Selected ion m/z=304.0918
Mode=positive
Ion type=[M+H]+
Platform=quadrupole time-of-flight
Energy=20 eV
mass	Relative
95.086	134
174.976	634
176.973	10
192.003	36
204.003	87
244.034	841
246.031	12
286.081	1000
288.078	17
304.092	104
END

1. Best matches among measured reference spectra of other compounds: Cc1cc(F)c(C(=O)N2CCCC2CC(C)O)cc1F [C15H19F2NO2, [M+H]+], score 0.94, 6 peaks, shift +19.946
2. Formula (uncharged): C14H16ClF2NO2
3. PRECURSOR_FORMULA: C14H17ClF2NO2+
4. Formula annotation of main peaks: 286.081 C14H15ClF2NO+, 244.034 C11H9ClF2NO+, 174.976 C7H2ClF2O+
5. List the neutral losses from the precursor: H2O (water) to 286.081
6. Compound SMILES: CC(O)CC1CCCN1C(=O)c1cc(F)c(Cl)cc1F
